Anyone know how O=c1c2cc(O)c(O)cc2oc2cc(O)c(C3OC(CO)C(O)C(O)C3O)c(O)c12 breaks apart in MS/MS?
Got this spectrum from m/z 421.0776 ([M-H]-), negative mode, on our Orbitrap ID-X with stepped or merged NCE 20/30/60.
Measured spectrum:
mass/charge	int
243.0289	0.06
258.0158	0.33
259.0237	0.24
271.0238	0.35
272.0317	0.43
273.0397	0.10
285.0393	0.13
298.0103	0.05
301.0339	1.00
331.0443	0.92
403.0661	0.10
421.0765	0.89
